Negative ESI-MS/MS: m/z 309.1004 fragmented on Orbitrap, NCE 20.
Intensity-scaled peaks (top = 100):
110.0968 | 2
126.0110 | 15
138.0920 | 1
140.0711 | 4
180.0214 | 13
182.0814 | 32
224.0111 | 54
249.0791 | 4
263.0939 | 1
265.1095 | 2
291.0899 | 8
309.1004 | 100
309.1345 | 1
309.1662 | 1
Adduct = [M-H]-
Neutral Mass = 310.1084
Formula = C15H19ClN2O3
Smiles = O=C(CC(NC1CCCC1)C(=O)O)Nc1cccc(Cl)c1
